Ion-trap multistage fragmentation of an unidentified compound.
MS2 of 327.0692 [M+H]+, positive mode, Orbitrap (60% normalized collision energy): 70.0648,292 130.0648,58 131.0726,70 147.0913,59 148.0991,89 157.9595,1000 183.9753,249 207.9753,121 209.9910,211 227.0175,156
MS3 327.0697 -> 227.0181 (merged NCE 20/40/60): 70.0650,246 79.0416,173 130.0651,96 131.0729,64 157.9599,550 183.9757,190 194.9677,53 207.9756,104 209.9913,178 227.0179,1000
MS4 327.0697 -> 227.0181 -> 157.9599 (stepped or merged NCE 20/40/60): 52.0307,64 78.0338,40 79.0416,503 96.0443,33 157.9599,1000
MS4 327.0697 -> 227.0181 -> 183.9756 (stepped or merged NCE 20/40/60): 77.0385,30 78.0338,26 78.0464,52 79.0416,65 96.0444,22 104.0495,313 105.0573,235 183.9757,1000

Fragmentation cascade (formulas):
C14H20BrN2O2+ -(C5H8O2)-> C9H12BrN2+ -(C4H7N)-> C5H5BrN+
C14H20BrN2O2+ -(C5H8O2)-> C9H12BrN2+ -(C2H5N)-> C7H7BrN+
1. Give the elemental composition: C14H19BrN2O2
2. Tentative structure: CC(C)(C)OC(=O)N1CCCC1c1cncc(Br)c1
